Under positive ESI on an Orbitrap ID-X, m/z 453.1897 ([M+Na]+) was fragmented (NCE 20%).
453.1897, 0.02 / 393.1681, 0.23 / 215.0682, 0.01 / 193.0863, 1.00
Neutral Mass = 430.1992
Formula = C24H30O7
Fragments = 393.1681 C22H26NaO5+; 193.0863 C11H13O3+
Neutral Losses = C2H4O2 (acetic acid) to 393.1681
Class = Benzenoids > Benzene and substituted derivatives > Benzyloxycarbonyls
Groups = ester, methoxy, benzene ring
Smiles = C=CCc1cc(OC)c(OC(C)C(OC(C)=O)c2ccc(OC)c(OC)c2)c(OC)c1
Name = Maceneolignan H
